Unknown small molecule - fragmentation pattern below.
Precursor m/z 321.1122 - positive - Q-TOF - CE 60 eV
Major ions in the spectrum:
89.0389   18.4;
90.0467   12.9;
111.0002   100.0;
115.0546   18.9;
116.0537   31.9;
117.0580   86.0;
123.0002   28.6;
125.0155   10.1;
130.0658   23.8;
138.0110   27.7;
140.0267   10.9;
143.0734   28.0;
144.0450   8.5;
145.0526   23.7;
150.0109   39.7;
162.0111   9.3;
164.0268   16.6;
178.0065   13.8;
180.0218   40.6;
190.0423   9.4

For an [M+H]+ ion, the uncharged species has mass 321.1122 - 1.0073 = 320.1049 Da.
formula_candidates=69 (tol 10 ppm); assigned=C15H17ClN4O2; error=+2.9 ppm; rdbe=9
Assign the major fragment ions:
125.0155 C7H6Cl+, loss of C8H12N4O2; chlorobenzyl
111.0002 C6H4Cl+, loss of C9H14N4O2
Which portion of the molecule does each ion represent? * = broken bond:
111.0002 *c1cccc(Cl)c1
Match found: C15H17ClN4O2 / n1nn(-c2cccc(Cl)c2)cc1C(=O)N1CCOCCC1C
